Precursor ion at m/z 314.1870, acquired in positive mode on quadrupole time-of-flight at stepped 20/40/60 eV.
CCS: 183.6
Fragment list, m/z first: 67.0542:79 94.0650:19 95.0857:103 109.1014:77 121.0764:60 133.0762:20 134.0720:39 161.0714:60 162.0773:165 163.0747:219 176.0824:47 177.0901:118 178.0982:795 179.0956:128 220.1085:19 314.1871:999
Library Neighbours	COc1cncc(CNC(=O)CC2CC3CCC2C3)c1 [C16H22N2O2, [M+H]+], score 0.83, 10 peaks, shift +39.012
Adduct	[M+H]+
Formula	C18H23N3O2
Smiles	Cn1c(=O)n(C)c2cc(NC(=O)CC3CC4CCC3C4)ccc21
